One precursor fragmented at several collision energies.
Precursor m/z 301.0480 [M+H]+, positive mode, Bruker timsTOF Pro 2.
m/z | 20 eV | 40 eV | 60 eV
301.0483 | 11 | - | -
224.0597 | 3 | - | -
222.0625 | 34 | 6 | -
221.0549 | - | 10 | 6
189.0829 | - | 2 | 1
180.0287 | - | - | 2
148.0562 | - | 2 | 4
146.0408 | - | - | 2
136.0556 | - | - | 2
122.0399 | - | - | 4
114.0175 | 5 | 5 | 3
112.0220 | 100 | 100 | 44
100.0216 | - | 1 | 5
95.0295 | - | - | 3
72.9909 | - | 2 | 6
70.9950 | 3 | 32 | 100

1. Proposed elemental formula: C12H13FN2O2S2
2. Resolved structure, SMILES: c1(CN(c2ccc(F)cc2)S(C)(=O)=O)csc(C)n1
